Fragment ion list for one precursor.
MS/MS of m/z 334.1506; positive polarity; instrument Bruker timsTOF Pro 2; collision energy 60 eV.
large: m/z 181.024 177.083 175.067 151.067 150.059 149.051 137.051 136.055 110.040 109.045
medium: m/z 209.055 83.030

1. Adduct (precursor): [M+H]+
2. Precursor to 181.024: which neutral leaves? C8H15N3
3. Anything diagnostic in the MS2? 109.045 = fluorobenzyl
4. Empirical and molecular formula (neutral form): C16H20FN5S
5. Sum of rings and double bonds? 9
6. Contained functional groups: thioether; benzene ring; imidazole; aryl fluoride
7. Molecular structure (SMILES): c1(SCc2nc3c(F)cccc3n2CC)nncn1C(C)(C)C
8. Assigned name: 2-{[(4-tert-butyl-4H-1,2,4-triazol-3-yl)sulfanyl]methyl}-1-ethyl-4-fluoro-1H-1,3-benzodiazole
